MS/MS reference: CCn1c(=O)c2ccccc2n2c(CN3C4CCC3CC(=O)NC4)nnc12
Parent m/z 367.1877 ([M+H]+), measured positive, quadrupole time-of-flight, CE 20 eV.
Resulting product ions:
Peak m/z	Relative intensity
111.092	9
153.103	100
227.093	17
325.178	5
349.178	4
367.188	36
Ion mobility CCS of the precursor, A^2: 188.0
